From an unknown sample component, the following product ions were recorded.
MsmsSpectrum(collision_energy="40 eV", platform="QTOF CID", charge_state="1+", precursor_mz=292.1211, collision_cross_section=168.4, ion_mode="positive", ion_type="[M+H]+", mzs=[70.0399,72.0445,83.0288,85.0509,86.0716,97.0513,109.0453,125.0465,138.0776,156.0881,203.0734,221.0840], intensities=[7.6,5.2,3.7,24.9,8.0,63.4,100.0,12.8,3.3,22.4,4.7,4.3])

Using [M+H]+, the arithmetic 292.1211 - 1.0073 gives 291.1138 Da for M.
Only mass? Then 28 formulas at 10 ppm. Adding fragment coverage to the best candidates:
C10H15F2N5O3 -1.6 ppm, 100%
C13H14FN5O2 +2.3 ppm, 100%
C8H15ClFN9 +5.2 ppm, 98%
While C13H14FN5O2 and C10H15F2N5O3 explain an equal share of the peaks, the assignment goes to C13H14FN5O2 (+2.3 ppm, RDBE 9).
Fragment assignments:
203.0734 C10H8FN4+, loss of C3H7NO2
156.0881 C5H10N5O+, loss of C8H5FO
109.0453 C7H6F+, loss of C6H9N5O2; fluorobenzyl
97.0513 C3H5N4+, loss of C10H10FNO2
85.0509 C2H5N4+, loss of C11H10FNO2
72.0445 C3H6NO+, loss of C10H9FN4O
70.0399 C2H4N3+, loss of C11H11FN2O2
Each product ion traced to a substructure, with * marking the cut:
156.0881 *Nc1ncn(CC(=O)NC)n1
109.0453 *Cc1ccccc1F
97.0513 *Cn1cnc(N*)n1
85.0509 *Nc1ncn(*)n1
What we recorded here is 2-{3-[2-(2-fluorophenyl)acetamido]-1H-1,2,4-triazol-1-yl}-N-methylacetamide, with formula C13H14FN5O2 and SMILES CNC(=O)Cn1cnc(NC(=O)Cc2ccccc2F)n1.
